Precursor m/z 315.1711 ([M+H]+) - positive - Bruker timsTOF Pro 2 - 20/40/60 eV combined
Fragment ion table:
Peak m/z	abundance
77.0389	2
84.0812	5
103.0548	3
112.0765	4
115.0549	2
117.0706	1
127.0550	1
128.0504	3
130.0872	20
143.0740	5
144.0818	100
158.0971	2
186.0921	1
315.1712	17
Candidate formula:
C18H22N2O3
Canonical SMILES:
Cn1cc(CCC(=O)N2CCCC(C(=O)O)C2)c2ccccc21
